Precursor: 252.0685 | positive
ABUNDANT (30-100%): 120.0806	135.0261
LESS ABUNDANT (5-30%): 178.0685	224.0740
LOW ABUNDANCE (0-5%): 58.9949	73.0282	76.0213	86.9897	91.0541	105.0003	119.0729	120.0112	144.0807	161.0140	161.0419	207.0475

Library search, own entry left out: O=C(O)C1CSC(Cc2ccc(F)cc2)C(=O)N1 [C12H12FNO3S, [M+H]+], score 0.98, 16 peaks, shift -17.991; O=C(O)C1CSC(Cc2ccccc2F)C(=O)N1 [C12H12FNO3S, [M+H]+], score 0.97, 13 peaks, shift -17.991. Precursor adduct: [M+H]+. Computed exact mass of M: 251.0616. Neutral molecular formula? C12H13NO3S. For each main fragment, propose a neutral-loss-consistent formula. 224.0740 C11H14NO2S+, 178.0685 C10H12NS+, 161.0419 C10H9S+, 135.0261 C8H7S+, 120.0806 C8H10N+. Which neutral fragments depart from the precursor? CO (carbon monoxide) to 224.0740. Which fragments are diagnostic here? 91.0541 = benzyl/tropylium. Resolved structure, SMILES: O=C(O)C1CSC(Cc2ccccc2)C(=O)N1. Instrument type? Orbitrap ID-X. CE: NCE 30.
